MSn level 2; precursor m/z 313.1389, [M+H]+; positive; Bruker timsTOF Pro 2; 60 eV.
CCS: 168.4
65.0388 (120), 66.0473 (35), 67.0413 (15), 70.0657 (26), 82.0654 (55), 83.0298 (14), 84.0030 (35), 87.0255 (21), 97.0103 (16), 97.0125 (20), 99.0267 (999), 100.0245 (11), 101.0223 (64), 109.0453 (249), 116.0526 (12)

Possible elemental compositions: C15H21FN2O2S (+2.7 ppm), C7H17F5N6O2 (-5.4 ppm), C18H20N2OS (+6.4 ppm), C15H18F2N2O3 (+9.9 ppm); 39 CHNOPSFCl formulas within 10 ppm. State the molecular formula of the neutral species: C15H21FN2O2S. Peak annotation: 109.0453 C7H6F+; 99.0267 C5H7S+; 84.0030 C4H4S+; 82.0654 C5H8N+; 66.0473 C5H6+; 65.0388 C5H5+. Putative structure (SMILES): O=C(NCCCc1cccc(F)c1)NCC1(O)CCSC1.
